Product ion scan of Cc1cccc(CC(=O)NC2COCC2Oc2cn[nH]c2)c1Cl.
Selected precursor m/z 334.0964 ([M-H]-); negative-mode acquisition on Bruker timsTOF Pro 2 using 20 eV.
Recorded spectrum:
{"peaks": {"194.057": 100,"168.078": 56,"334.097": 50,"139.032": 17,"82.017": 9,"151.051": 9,"165.012": 7,"109.041": 5,"139.051": 5,"138.056": 3,"164.046": 3}}
Ion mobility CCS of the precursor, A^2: 174.8
